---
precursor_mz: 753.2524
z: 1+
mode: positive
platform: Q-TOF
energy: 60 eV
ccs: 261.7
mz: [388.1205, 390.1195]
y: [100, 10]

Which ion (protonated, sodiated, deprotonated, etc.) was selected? [2M+Na]+. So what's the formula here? C19H19N5OS.
